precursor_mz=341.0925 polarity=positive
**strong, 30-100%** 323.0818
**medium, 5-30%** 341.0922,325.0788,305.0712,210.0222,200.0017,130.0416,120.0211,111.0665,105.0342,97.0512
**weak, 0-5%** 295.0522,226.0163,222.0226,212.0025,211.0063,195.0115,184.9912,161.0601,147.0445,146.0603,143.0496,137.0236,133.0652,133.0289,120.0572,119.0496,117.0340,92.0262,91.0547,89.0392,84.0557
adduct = [M+H]+
formula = C13H16N4O5S
smiles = c1(CNS(=O)(=O)c2ccc(OCC)c(C(=O)O)c2)cnnn1C
instrument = Bruker timsTOF Pro 2
collision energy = stepped 20/40/60 eV
ccs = 171.0
